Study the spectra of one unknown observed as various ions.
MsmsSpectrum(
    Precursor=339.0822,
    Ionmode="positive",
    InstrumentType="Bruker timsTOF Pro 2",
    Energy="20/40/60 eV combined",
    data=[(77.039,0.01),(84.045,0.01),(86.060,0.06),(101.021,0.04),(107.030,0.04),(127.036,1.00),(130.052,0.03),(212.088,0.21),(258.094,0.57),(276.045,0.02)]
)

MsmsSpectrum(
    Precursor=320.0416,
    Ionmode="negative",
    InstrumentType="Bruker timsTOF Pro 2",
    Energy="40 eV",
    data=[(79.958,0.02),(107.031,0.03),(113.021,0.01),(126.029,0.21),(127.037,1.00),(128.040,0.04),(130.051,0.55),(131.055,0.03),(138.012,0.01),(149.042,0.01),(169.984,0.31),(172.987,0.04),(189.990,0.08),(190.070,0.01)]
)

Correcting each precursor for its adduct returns 321.0484 from 339.0822 as [M+NH4]+, 321.0489 from 320.0416 as [M-H]-.
formula	C12H13F2NO5S
fragments	from the [M+NH4]+ precursor, 127.036 C7H5F2+, 86.060 C4H8NO+
smiles	c1ccc(F)c(F)c1CS(=O)(=O)N1CCOCC1C(=O)O
